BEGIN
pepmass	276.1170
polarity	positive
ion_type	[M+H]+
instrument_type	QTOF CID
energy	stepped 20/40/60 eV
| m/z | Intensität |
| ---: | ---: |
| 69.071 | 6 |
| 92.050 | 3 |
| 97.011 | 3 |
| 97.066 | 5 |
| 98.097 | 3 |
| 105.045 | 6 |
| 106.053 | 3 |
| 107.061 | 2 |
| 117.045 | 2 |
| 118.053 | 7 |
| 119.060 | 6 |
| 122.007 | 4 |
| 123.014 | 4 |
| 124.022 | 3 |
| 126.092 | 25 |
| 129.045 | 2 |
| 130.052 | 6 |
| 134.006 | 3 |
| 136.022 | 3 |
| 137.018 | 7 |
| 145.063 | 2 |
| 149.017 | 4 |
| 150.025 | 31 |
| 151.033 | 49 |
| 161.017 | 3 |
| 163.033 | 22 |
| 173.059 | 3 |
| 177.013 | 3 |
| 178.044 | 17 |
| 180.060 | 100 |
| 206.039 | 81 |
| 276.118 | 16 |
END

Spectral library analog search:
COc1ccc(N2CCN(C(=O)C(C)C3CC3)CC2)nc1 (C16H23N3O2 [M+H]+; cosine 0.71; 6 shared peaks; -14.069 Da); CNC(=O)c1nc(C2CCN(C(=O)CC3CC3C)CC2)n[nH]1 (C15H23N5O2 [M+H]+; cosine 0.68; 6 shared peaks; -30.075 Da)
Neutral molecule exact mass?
275.1092
Formula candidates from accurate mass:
C14H17N3OS (+1.8 ppm), C8H20Cl2FN5 (+6.3 ppm), C10H17N3O6 (-7.3 ppm); 26 CHNOPSFCl formulas within 10 ppm
Determine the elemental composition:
C14H17N3OS
Canonical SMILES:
C1(C(C)C(=O)N2CCc3c(sc(N)c3C#N)C2)CC1
